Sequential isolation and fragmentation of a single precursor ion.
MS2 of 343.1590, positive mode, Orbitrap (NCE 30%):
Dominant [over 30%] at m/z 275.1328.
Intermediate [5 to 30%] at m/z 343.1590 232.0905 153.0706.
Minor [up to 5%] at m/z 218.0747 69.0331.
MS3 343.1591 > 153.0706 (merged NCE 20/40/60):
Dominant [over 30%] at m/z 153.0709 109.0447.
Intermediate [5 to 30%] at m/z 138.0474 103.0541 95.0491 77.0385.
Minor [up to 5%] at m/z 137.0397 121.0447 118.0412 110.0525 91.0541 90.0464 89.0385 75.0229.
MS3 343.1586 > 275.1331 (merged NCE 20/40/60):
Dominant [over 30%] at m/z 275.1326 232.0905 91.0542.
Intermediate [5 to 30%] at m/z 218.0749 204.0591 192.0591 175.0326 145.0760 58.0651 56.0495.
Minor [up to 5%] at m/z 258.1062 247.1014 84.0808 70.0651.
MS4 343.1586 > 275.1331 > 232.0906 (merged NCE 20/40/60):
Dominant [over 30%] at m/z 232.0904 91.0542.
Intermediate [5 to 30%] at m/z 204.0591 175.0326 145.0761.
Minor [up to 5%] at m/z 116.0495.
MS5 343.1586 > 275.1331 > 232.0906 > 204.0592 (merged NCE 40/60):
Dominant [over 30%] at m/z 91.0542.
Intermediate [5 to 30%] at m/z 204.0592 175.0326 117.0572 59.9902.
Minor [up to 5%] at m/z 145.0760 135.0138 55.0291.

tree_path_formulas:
C18H23N4OS+ -(C4H4O)-> C14H19N4S+ -(C2H5N)-> C12H14N3S+ -(C2H4)-> C10H10N3S+
Q: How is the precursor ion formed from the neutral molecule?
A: [M+H]+
Q: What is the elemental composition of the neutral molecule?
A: C18H22N4OS
Q: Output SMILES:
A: O=C(C1CC1)N1CCCN(c2nnc(Cc3ccccc3)s2)CC1
